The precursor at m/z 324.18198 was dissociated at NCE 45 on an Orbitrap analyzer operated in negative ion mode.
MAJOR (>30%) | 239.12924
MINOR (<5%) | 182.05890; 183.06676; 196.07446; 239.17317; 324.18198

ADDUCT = [M-H]-
FORMULA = C18H23N5O
PRECURSOR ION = C18H22N5O-
FRAGMENTS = 239.12924 C14H15N4-, 196.07446 C11H8N4-
SMILES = CCCNC(=O)c1c(N)n(CC(C)C)c2nc3ccccc3nc12
